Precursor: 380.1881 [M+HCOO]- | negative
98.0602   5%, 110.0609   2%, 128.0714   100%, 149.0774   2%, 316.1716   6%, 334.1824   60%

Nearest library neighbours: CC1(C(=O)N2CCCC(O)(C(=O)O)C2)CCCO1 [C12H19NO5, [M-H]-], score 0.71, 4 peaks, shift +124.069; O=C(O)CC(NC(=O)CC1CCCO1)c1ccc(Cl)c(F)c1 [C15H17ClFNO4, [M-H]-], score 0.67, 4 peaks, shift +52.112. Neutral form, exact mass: 335.1897. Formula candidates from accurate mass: C19H26FNO3 (+0.7 ppm), C17H28F3NS (+1.3 ppm), C11H25N7O5 (-5.4 ppm); 22 CHNOPSFCl formulas within 10 ppm. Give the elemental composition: C19H26FNO3. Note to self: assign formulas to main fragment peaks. 334.1824 C19H25FNO3-, 316.1716 C19H23FNO2-, 128.0714 C6H10NO2-, 98.0602 C5H8NO-. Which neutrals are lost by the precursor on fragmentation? CH2O2 (formic acid from the adduct) to 334.1824. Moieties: amide, alcohol, benzene ring, aryl fluoride. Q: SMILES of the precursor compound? O=C(NCC1(Cc2ccc(F)cc2)CCCC1O)C1CCOCC1. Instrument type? Bruker timsTOF Pro 2. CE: 40 eV. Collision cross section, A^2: 201.1.
